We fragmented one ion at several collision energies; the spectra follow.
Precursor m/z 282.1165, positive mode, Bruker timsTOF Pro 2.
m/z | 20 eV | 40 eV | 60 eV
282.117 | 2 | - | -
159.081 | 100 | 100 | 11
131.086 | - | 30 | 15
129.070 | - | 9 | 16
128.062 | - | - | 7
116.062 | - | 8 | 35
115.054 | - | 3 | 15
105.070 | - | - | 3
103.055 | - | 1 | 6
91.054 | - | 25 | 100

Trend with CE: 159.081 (C11H11O+) dominant early, 91.054 (C7H7+) dominant late.
{"adduct": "[M+H]+", "formula": "C14H19NO3S", "smiles": "CS(=O)(=O)CCNC(=O)c1ccc2c(c1)CCCC2"}
